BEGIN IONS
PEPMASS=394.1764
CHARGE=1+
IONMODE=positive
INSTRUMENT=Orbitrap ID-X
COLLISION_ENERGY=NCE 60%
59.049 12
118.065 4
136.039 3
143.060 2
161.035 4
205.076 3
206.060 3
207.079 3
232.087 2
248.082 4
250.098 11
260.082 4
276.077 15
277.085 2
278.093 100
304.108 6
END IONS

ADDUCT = [M+H]+
CANDIDATE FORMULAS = C22H23N3O4 (+0.7 ppm), C10H23F4N9OS (+2.2 ppm), C16H24N7O3P (+3.3 ppm), C12H29FN3O8P (+3.8 ppm); 47 CHNOPSFCl formulas within 5 ppm
FORMULA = C22H23N3O4
PRECURSOR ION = C22H24N3O4+
FRAGMENTS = 304.108 C18H14N3O2+, 278.093 C16H12N3O2+, 276.077 C16H10N3O2+, 250.098 C15H12N3O+, 59.049 C3H7O+
RDBE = 13
CLASS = Benzodiazines
GROUPS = methoxy; aniline nitrogen; benzene ring; pyrimidine; alkyne
SMILES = C#Cc1cccc(Nc2ncnc3cc(OCCOC)c(OCCOC)cc23)c1
NAME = Erlotinib
